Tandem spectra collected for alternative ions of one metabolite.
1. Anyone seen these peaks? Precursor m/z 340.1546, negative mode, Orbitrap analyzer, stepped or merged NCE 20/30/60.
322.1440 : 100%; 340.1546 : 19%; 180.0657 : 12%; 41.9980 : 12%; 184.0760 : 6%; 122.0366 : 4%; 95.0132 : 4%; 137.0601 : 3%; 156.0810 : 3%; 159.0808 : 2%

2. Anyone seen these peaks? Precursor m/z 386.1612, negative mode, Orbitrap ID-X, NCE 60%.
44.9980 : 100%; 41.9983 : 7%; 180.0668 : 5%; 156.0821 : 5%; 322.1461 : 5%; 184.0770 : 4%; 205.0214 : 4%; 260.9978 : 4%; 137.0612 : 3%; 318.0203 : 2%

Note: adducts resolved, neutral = 341.1619 from 340.1546 as [M-H]-; 341.1630 from 386.1612 as [M+HCOO]-.
Q: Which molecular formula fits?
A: C20H23NO4
Q: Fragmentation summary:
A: from the [M+HCOO]- precursor, 322.1461 C20H20NO3-; 184.0770 C12H10NO-; 180.0668 C9H10NO3-; 156.0821 C11H10N-; 41.9983 CNO-
Q: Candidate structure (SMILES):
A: COc1cc(OC)cc(C(=O)NCC2(O)CCc3ccccc3C2)c1
